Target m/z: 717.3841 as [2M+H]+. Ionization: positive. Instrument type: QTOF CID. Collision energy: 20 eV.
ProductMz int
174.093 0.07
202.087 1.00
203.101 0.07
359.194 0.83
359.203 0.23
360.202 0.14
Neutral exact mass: 358.1893. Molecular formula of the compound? C20H26N2O4. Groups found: amide; benzene ring; morpholine; pyrrolidine. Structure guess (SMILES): O=C(C1CCCN1C(=O)c1ccccc1)N1CCOC2(CCOCC2)C1.
